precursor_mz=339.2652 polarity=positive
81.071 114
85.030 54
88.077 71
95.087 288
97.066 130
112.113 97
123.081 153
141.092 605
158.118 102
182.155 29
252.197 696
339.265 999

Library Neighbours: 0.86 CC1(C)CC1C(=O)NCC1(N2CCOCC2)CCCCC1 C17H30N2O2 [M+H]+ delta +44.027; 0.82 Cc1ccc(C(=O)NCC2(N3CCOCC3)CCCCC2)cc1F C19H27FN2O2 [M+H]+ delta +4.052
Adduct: [M+H]+
Neutral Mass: 338.2569
Formula: C19H34N2O3
Smiles: O1CCN(C2(C(C)NC(=O)CCC3CCCCO3)CCCC2)CC1
Instrument: Bruker timsTOF Pro 2
Collision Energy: stepped 20/40/60 eV
Ccs: 181.2
